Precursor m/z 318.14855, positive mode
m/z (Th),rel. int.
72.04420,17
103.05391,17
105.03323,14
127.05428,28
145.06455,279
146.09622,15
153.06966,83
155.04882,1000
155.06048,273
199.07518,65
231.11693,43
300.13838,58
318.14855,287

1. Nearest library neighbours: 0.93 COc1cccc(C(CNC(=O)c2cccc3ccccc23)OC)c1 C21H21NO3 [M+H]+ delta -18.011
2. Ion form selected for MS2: [M+H]+
3. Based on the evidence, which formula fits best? C21H19NO2
4. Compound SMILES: O=C(c1ccc2ccccc2c1)N1CCOC(c2ccccc2)C1
5. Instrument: Orbitrap ID-X
6. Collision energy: merged NCE 20/30/60
